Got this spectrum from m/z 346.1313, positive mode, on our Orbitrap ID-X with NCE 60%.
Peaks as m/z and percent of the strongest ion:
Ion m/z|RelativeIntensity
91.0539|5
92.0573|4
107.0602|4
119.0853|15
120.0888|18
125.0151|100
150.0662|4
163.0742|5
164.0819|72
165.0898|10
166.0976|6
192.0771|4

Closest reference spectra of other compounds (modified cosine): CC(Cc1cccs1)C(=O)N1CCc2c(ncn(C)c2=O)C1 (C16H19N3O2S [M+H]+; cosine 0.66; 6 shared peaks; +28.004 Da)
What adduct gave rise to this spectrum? [M+H]+
Suggest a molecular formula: C18H20ClN3O2
Ion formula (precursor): C18H21ClN3O2+
Any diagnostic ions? 125.0151 = chlorobenzyl; 91.0539 = benzyl/tropylium
Output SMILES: CC(Cc1cccc(Cl)c1)C(=O)N1CCc2nn(C)c(=O)cc2C1
